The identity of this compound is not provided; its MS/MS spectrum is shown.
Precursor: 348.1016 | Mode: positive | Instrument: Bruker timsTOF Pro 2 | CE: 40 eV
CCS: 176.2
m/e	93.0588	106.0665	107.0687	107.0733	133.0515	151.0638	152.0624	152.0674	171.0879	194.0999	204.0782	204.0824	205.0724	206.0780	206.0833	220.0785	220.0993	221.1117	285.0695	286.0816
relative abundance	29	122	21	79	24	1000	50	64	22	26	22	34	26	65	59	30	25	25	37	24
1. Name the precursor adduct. [M+NH4]+
2. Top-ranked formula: C16H14N2O4S
3. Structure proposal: Cc1ccc(C#N)cc1S(=O)(=O)Nc1cccc(CC(=O)O)c1
